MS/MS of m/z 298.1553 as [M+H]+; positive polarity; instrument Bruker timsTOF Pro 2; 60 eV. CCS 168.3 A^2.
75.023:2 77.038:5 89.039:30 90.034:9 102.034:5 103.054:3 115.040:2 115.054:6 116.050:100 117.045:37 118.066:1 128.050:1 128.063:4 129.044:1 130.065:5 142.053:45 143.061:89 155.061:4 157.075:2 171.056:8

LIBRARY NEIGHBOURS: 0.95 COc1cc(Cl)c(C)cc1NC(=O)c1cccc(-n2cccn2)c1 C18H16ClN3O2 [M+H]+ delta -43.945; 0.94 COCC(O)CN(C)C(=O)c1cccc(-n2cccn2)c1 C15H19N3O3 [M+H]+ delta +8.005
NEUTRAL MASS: 297.1477
FORMULA: C17H19N3O2
DIAGNOSTIC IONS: 77.038 = phenyl
SMILES: N1(C(=O)c2cccc(-n3cccn3)c2)CC(C2CCOC2)C1
